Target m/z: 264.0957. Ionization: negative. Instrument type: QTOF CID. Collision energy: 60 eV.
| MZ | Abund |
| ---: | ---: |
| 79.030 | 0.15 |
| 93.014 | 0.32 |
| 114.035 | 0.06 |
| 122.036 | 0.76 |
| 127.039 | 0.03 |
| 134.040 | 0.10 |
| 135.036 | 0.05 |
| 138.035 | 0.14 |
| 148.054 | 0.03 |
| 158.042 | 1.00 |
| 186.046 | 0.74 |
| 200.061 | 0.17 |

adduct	[M-H]-
neutral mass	265.1027
formula	C13H13F2N3O
precursor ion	C13H12F2N3O-
fragments	122.036 C5H4N3O-; 93.014 C6H2F-; 79.030 C4H3N2-
smiles	Fc1ccc(F)c(Cn2ncc(C)c2NC(C)=O)c1
